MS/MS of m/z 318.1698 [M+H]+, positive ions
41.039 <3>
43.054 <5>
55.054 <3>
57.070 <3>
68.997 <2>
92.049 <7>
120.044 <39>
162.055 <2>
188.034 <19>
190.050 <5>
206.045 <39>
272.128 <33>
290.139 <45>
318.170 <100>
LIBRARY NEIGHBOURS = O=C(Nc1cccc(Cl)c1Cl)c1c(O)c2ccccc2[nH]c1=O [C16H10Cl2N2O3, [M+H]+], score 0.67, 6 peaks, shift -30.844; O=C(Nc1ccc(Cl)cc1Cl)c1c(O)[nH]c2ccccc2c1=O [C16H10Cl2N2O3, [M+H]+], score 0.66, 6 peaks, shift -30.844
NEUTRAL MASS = 317.1627
FORMULA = C18H23NO4
NEUTRAL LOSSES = C2H4 (ethylene) to 290.139; C2H6O (ethanol) to 272.128
DIAGNOSTIC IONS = 57.070 = butyl cation
SMILES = CCCCCCn1c(=O)c(C(=O)OCC)c(O)c2ccccc21
INSTRUMENT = Orbitrap ID-X
COLLISION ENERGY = merged NCE 15/20/30/60
